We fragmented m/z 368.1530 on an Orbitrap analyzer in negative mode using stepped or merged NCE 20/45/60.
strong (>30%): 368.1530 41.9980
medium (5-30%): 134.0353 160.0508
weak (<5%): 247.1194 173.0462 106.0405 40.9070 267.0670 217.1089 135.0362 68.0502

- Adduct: [M-H]-
- What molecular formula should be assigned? C19H20FN5O2
- Rings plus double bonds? 12
- SMILES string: c1(F)ccc(-c2noc(-c3ccc(NCCN4CCOCC4)nc3)n2)cc1
- Common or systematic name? 5-[3-(4-FLUOROPHENYL)-1,2,4-OXADIAZOL-5-YL]-N-[2-(MORPHOLIN-4-YL)ETHYL]PYRIDIN-2-AMINE
